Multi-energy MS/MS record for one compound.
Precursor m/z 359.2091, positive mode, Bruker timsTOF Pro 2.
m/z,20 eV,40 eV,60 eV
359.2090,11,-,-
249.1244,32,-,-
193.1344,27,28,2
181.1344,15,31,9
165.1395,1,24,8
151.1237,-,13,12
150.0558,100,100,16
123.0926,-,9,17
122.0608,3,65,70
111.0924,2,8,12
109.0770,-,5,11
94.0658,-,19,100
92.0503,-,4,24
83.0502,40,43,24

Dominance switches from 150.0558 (C8H8NO2+) to 94.0658 (C6H8N+) across the collision energy range.
adduct: [M+H]+
formula: C19H26N4O3
smiles: c1(=O)cc(C)ccn1CC(=O)NCC1CCOC1c1c(C)nn(C)c1C
